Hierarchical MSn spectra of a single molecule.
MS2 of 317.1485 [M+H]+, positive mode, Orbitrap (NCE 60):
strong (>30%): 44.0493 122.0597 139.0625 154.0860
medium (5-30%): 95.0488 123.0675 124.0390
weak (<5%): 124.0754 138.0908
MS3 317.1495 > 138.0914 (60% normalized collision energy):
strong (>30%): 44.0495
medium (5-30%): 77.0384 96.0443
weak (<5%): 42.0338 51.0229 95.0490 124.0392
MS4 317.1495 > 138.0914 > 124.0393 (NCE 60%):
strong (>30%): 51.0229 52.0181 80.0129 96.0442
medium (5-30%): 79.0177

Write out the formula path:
C17H21N2O4+ -(C9H9NO3)-> C8H12NO+
{"formula": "C17H20N2O4", "smiles": "COc1ccc(NC(=O)NCCOc2ccccc2)c(OC)c1"}
